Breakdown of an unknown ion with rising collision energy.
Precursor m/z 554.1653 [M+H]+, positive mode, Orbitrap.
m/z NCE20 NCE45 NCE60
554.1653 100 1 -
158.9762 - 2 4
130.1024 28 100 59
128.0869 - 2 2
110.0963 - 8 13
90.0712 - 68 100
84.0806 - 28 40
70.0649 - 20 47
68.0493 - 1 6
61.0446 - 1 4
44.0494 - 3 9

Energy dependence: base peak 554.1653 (C31H31Cl2FNO3+) at low CE -> 90.0712 (C4H9FN+) at high CE.
Peak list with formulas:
130.1024 C7H13FN+; 110.0963 C7H12N+; 90.0712 C4H9FN+; 84.0806 C5H10N+; 70.0649 C4H8N+
Which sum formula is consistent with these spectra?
C31H30Cl2FNO3
Assign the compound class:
Linear diarylheptanoids
Give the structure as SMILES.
O=C(O)c1ccc2c(c1)CCCC(c1ccc(Cl)cc1Cl)=C2c1ccc(OC2CCN(CCCF)C2)cc1
Which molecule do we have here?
Amcenestrant
